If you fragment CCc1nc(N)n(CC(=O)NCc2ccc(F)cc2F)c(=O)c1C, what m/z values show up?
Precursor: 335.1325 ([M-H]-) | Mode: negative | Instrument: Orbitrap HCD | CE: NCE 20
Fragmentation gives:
* 109.0767:69 = C6H9N2-
* 152.0825:10 = C7H10N3O-
* 166.0979:5 = C8H12N3O-
* 191.0933:18 = C9H11N4O-
* 192.0774:13 = C9H10N3O2-
* 205.0414:5
* 225.0478:14
* 297.1161:4 = C16H14FN4O-
* 335.1328:100 = C16H17F2N4O2-
